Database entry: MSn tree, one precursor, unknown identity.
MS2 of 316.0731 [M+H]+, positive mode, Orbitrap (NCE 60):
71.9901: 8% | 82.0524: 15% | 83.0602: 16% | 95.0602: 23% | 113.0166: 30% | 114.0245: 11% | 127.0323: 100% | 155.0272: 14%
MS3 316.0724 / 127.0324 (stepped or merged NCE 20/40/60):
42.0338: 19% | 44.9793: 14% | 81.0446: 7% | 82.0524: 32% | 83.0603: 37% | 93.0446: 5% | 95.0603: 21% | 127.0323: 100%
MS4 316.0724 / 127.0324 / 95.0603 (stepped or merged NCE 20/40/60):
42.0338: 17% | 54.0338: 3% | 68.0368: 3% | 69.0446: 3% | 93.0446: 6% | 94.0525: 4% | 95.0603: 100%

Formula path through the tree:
C13H13F3N3OS+, minus C8H6F3NO gives C5H7N2S+, minus S gives C5H7N2+
Formula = C13H12F3N3OS
Smiles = Cn1ccnc1SCC(=O)Nc1ccccc1C(F)(F)F
